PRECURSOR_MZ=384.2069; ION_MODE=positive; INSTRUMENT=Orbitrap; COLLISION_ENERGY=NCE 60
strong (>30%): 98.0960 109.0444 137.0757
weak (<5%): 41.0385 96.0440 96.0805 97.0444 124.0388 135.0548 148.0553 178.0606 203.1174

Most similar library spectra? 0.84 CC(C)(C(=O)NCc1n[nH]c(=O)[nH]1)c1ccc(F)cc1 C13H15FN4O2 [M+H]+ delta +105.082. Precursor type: [M+H]+. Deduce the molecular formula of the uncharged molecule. C22H26FN3O2. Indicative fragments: 109.0444 = fluorobenzyl. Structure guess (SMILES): CC(C)(C(=O)N1CCC(CNC(=O)c2ccccn2)CC1)c1ccc(F)cc1.
